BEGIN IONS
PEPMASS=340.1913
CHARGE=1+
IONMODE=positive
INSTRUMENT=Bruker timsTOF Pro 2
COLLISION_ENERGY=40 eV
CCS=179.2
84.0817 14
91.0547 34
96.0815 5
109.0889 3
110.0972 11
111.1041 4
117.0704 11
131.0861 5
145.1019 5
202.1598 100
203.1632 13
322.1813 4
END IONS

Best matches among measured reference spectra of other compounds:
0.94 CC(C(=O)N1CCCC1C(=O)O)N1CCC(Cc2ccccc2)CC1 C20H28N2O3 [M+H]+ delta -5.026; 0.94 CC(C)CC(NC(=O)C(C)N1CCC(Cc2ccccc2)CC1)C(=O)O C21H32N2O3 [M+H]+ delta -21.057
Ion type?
[M+H]+
Elemental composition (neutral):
C21H25NO3
Interpreted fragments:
202.1598 C14H20N+, 91.0547 C7H7+, 84.0817 C5H10N+
Going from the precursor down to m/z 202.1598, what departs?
C7H6O3
Key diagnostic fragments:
91.0547 = benzyl/tropylium; 84.0817 = tetrahydropyridinium (piperidine type)
Q: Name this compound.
2-[2-(4-benzylpiperidin-1-yl)ethoxy]benzoic acid
Translate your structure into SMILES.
O=C(O)c1ccccc1OCCN1CCC(Cc2ccccc2)CC1
